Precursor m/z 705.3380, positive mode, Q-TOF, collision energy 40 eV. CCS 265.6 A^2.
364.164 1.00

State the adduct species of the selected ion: [2M+Na]+. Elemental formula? C19H23N3O3. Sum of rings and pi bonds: 10.
